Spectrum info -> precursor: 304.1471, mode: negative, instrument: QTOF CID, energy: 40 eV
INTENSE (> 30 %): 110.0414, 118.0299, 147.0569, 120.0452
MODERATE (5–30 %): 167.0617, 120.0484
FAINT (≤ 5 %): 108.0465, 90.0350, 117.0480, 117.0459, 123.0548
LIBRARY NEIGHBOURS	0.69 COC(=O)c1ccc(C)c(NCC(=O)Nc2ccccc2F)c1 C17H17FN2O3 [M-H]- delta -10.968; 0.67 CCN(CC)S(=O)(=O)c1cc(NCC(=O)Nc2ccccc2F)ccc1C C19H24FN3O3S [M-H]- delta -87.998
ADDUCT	[M-H]-
NEUTRAL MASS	305.1540
FORMULA	C16H20FN3O2
RDBE	8
SMILES	CCC(NCC(=O)Nc1ccccc1F)c1c(C)noc1C
